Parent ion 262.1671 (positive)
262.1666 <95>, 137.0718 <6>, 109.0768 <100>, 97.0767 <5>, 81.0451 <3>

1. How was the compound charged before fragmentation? [M+H]+
2. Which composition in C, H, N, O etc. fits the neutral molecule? C13H19N5O
3. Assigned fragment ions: 137.0718 C7H9N2O+, 109.0768 C6H9N2+, 97.0767 C5H9N2+
4. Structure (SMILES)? c1cnc(CNC(=O)c2ccn(C(C)C)n2)n1CC
5. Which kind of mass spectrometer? Bruker timsTOF Pro 2
6. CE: 20 eV
7. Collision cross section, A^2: 165.5
